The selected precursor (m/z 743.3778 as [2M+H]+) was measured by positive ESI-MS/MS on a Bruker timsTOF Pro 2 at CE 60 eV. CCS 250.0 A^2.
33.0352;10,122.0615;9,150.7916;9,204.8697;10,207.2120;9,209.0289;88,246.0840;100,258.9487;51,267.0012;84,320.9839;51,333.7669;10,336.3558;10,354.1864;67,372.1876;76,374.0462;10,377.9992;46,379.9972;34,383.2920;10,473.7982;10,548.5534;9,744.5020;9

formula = C20H25N3O4
precursor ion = C40H51N6O8+
smiles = CC(C)(C)C(C(=O)O)C(=O)N1CCN(C(=O)c2cc3ccccc3[nH]2)CC1
name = 2-[4-(1H-indole-2-carbonyl)piperazine-1-carbonyl]-3,3-dimethylbutanoic acid
